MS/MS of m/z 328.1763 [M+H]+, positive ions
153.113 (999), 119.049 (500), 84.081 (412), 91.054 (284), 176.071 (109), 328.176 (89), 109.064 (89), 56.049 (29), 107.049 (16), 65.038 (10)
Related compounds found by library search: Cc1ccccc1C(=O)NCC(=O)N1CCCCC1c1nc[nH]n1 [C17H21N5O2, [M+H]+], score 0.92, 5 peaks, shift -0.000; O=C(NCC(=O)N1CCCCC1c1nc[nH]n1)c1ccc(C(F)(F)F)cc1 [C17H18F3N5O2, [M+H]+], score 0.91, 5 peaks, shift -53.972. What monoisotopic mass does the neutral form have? 327.1695. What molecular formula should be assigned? C17H21N5O2. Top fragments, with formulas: 153.113 C7H13N4+; 119.049 C8H7O+; 84.081 C5H10N+. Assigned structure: C1CCN(C(=O)CNC(=O)c2ccccc2C)CC1n1cncn1. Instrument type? Orbitrap ID-X. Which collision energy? merged NCE 15/20/30/60.
